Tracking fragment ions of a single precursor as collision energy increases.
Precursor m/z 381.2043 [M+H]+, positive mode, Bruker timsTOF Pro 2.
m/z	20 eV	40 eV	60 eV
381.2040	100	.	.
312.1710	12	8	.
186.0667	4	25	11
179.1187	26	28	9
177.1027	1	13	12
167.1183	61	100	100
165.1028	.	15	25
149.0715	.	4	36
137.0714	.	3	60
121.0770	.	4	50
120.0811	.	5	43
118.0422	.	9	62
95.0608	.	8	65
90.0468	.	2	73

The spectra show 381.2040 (C20H25N6O2+) as the strongest signal at low energy, with 167.1183 (C9H15N2O+) taking its place at high energy.
{"fragments": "312.1710 C18H22N3O2+, 186.0667 C10H8N3O+, 179.1187 C10H15N2O+, 177.1027 C10H13N2O+, 167.1183 C9H15N2O+, 165.1028 C9H13N2O+, 149.0715 C8H9N2O+, 137.0714 C7H9N2O+", "formula": "C20H24N6O2", "smiles": "Cn1nccc1C1OCCCC1CNC(=O)c1ccc(Cn2ccnn2)cc1"}
